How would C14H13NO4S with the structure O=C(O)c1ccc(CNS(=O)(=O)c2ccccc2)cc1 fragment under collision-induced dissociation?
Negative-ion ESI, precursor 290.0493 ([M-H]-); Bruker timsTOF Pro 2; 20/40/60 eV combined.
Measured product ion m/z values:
strong (>30%): 156.013 [C6H6NO2S-]
medium (5-30%): 92.051 141.002 [C6H5O2S-] 246.060 [C13H12NO2S-] 290.050 [C14H12NO4S-]
weak (<5%): 78.974 [HNO2S-] 79.982 [H2NO2S-]
CCS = 166.0
